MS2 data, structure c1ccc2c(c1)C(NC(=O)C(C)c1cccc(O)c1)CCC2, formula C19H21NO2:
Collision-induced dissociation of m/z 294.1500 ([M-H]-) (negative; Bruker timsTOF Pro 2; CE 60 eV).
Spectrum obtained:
strong (>30%): 106.0428 [C7H6O-] 119.0502 [C8H7O-] 121.0660 [C8H9O-]
weak (<5%): 91.0556 [C7H7-] 93.0712 [C7H9-]
CCS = 176.1
